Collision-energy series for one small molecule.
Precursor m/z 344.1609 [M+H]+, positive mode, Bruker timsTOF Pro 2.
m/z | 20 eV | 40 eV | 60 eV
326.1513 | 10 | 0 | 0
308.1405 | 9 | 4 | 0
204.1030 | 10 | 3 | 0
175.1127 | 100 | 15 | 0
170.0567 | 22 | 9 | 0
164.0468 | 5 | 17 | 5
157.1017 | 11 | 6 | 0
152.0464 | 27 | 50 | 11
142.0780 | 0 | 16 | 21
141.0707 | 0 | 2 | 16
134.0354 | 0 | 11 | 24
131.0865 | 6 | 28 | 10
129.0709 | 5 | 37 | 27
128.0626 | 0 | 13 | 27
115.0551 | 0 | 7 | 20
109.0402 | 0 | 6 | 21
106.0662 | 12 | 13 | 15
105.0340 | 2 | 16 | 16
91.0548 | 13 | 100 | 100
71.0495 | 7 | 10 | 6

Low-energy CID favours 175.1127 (C12H15O+), whereas high-energy CID favours 91.0548 (C7H7+).
- Major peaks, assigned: 175.1127 C12H15O+; 170.0567 C6H8N3O3+; 164.0468 C7H6N3O2+; 157.1017 C12H13+; 152.0464 C6H6N3O2+; 142.0780 C11H10+; 141.0707 C11H9+; 134.0354 C6H4N3O+
- Based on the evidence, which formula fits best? C18H21N3O4
- What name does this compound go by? 1-methyl-5-{[(2-phenyloxan-2-yl)methyl]carbamoyl}-1H-pyrazole-4-carboxylic acid
- Tentative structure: C1CCCC(CNC(=O)c2c(C(=O)O)cnn2C)(c2ccccc2)O1
